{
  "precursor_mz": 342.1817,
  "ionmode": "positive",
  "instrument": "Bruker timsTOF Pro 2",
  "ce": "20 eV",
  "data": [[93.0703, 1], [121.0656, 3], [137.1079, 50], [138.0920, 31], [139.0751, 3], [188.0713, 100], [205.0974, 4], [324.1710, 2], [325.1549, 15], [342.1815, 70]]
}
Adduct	[M+H]+
Formula	C19H23N3O3
Fragments	188.0713 C11H10NO2+; 138.0920 C8H12NO+; 137.1079 C8H13N2+
Groups	amide, lactam, benzene ring
Smiles	CC1(C)C(=O)Nc2cc(C(=O)NC3CCC(=O)NC3C3CC3)ccc21
